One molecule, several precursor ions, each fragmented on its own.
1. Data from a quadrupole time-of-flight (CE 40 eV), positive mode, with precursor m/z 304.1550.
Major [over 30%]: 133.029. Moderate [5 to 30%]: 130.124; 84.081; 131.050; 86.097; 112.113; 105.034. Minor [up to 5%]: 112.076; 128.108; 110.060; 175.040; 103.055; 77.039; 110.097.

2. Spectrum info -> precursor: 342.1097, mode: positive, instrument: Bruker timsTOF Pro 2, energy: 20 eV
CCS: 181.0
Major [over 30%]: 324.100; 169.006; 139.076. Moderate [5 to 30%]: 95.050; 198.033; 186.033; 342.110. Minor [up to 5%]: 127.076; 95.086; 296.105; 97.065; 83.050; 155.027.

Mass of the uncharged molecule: 303.1477 from 304.1550 as [M+H]+, 303.1465 from 342.1097 as [M+K]+.
formula	C17H21NO4
fragments	from the [M+H]+ precursor, 133.029 C8H5O2+, 131.050 C9H7O+, 130.124 C7H16NO+, 86.097 C5H12N+, 84.081 C5H10N+
smiles	CC1(C)CN(C(=O)CC2OC(=O)c3ccccc32)CCCO1
